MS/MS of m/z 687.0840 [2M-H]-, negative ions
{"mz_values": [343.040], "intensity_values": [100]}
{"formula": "C14H11F3N2O3S", "precursor_ion": "C28H21F6N4O6S2-", "rdbe": "9", "instrument": "Bruker timsTOF Pro 2", "collision_energy": "20/40/60 eV combined"}
